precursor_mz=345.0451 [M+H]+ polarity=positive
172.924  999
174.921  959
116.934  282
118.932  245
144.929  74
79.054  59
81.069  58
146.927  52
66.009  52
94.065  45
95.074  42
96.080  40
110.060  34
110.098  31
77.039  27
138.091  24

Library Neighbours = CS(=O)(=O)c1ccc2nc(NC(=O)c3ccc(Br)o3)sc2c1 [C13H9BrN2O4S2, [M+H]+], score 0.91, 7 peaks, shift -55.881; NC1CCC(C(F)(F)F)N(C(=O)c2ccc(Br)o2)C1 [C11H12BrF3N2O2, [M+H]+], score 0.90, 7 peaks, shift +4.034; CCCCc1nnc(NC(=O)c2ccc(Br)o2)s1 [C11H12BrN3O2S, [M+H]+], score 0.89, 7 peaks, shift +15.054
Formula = C13H17BrN2O4
Fragments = 172.924 C5H2BrO2+, 144.929 C4H2BrO+, 116.934 C3H2Br+, 81.069 C6H9+, 79.054 C6H7+
Groups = amide; alcohol; piperidine; furan; aryl bromide
Smiles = CNC(=O)CC1(O)CCCN(C(=O)c2ccc(Br)o2)C1
Instrument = Bruker timsTOF Pro 2
Collision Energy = 60 eV
Ccs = 166.9
